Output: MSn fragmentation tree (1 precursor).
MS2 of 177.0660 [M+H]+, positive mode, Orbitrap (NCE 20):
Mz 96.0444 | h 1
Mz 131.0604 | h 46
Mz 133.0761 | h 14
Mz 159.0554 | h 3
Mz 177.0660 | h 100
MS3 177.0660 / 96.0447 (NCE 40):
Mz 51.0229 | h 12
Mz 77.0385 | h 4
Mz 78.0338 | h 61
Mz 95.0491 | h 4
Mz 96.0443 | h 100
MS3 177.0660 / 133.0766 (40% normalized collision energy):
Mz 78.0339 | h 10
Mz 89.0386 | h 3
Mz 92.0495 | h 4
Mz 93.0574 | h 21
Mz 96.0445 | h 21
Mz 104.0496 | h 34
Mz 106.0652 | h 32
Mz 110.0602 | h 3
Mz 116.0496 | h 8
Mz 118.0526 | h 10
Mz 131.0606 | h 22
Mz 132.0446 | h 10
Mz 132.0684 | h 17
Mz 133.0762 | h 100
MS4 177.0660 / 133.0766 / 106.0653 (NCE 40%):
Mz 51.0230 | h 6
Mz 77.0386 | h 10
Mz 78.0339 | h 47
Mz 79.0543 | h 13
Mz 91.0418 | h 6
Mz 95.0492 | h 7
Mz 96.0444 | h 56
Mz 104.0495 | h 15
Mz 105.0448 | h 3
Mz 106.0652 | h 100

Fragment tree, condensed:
C9H9N2O2+, minus CO2 gives C8H9N2+, minus CHN gives C7H8N+
Which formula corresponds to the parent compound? C9H8N2O2
Best-matching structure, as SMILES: c1nn2ccccc2c1CC(=O)O
